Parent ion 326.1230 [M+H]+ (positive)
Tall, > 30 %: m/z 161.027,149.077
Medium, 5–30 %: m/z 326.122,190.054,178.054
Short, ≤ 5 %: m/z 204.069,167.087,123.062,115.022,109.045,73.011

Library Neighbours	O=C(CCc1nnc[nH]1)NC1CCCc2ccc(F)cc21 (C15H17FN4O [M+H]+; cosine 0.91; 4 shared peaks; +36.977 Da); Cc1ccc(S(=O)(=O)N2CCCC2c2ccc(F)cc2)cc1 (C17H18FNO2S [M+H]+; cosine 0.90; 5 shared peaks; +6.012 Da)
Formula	C16H20FNO3S
Diagnostic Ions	109.045 = fluorobenzyl
Smiles	c1(F)cccc(C2(C)CC2NC(=O)C2(C)CCCS2(=O)=O)c1
Instrument	Bruker timsTOF Pro 2
Collision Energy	20 eV
Ccs	170.9
